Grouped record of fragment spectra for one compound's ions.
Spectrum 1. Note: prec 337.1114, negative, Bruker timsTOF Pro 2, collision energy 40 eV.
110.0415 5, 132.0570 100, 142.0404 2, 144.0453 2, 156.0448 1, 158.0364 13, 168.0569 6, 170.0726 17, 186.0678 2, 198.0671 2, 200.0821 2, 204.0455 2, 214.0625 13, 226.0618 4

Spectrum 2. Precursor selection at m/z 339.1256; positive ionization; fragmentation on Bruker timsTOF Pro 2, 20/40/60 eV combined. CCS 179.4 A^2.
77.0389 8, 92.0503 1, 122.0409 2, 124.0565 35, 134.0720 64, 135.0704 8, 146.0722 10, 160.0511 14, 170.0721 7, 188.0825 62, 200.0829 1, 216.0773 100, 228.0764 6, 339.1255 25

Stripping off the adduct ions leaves 338.1187 from 337.1114 as [M-H]-, 338.1183 from 339.1256 as [M+H]+.
FORMULA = C18H15FN4O2
FRAGMENTS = from the [M-H]- precursor, 214.0625 C11H8N3O2-; 170.0726 C10H8N3-; 168.0569 C10H6N3-; 158.0364 C8H4N3O-; 132.0570 C7H6N3-
SMILES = O=C(Nc1nc2ccccc2[nH]1)C1CC(=O)N(c2ccccc2F)C1
NAME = N-(1H-1,3-benzodiazol-2-yl)-1-(2-fluorophenyl)-5-oxopyrrolidine-3-carboxamide
